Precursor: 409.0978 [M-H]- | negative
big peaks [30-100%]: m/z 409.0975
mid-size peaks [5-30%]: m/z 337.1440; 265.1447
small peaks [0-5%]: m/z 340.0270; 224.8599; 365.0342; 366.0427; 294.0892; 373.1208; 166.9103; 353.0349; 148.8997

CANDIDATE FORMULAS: C10H22ClF2N6O5P (+1.2 ppm), C12H18Cl2F2N10 (-2.5 ppm), C15H24ClF4O4P (+3.4 ppm), C22H20Cl2N4 (-3.5 ppm), C16H17F2N6O3P (-4.2 ppm); 106 CHNOPSFCl formulas within 5 ppm
FORMULA: C22H20Cl2N4
SMILES: c1(Cl)cc(Nc2nc3ccccc3c3nc(C4CCCCC4)[nH]c23)ccc1Cl
INSTRUMENT: Orbitrap ID-X, MSn scans merged into one pseudo-MS2
COLLISION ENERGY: merged NCE 20/40/60
